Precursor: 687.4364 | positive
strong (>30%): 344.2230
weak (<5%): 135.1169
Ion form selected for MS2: [2M+H]+
Elemental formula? C21H29NO3
Assigned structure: COc1ccc(CCC(=O)NC23CC4CC(CC(C4)C2)C3)cc1OC
MS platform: Bruker timsTOF Pro 2
Collision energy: 20 eV
CCS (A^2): 268.5
